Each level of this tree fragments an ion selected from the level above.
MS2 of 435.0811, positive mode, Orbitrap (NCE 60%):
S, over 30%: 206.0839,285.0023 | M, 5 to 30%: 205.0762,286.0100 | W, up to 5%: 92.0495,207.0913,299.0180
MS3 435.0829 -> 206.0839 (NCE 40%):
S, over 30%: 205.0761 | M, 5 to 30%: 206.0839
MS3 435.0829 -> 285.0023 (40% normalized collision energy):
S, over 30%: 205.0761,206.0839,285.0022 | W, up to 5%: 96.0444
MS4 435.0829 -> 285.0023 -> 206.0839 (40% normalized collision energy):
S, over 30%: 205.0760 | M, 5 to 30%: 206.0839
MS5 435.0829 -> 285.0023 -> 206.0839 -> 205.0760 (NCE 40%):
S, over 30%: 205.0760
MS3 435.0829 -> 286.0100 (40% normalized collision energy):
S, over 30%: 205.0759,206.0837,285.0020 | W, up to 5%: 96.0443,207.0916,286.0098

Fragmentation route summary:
C22H20BrN4O+ -(C8H10BrN2O)-> C14H10N2+
C22H20BrN4O+ -(C8H10N2O)-> C14H10BrN2+ -(Br)-> C14H10N2+ -(H)-> C14H9N2+
C22H20BrN4O+ -(C8H9N2O)-> C14H11BrN2+
1. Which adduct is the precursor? [M+H]+
2. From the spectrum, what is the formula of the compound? C22H19BrN4O
3. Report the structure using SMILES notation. O=C(CCc1c(-c2ccc(Br)cc2)nc2ccccn12)NCc1cccnc1
4. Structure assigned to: 3-[2-(4-BROMOPHENYL)IMIDAZO[1,2-A]PYRIDIN-3-YL]-N-[(PYRIDIN-3-YL)METHYL]PROPANAMIDE
